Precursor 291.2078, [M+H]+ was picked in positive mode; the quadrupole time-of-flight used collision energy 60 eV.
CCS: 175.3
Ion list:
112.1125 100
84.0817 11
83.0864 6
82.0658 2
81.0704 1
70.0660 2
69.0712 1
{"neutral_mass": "290.1994", "diagnostic_ions": "84.0817 = tetrahydropyridinium (piperidine type)", "formula": "C17H26N2O2", "rdbe": "6", "smiles": "COc1ccc(C)cc1NC(=O)CCN1CCCCC1C"}
